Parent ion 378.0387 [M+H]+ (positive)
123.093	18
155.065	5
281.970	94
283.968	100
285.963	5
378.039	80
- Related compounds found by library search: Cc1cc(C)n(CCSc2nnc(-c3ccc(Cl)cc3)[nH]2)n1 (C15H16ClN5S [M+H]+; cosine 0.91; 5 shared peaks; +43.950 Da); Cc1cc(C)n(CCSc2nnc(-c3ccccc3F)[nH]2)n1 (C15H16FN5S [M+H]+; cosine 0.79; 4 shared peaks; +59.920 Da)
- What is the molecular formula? C15H16BrN5S
- Give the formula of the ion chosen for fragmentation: C15H17BrN5S+
- Proposed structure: c1(Br)ccccc1-c1nnc(SCCn2nc(C)cc2C)[nH]1
- Substance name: 3-(2-bromophenyl)-5-{[2-(3,5-dimethyl-1H-pyrazol-1-yl)ethyl]sulfanyl}-4H-1,2,4-triazole
- Instrument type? Bruker timsTOF Pro 2
- CE: 20 eV
- CCS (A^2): 174.2
